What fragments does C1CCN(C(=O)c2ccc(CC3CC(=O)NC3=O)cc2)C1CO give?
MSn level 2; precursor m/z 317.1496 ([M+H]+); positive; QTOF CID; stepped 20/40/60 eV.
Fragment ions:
1) 84.081[12]
2) 90.047[6]
3) 91.055[4]
4) 105.070[2]
5) 115.055[15]
6) 117.069[12]
7) 132.081[5]
8) 133.065[2]
9) 143.050[4]
10) 160.076[10]
11) 171.046[2]
12) 216.067[100]
13) 317.150[30]
CCS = 179.1
